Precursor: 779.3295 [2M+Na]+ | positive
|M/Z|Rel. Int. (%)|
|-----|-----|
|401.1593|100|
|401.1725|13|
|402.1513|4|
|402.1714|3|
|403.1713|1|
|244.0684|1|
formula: C21H22N4O3
precursor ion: C42H44N8NaO6+
fragments: 401.1593 C21H22N4NaO3+
instrument: Bruker timsTOF Pro 2
collision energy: 40 eV
ccs: 289.7
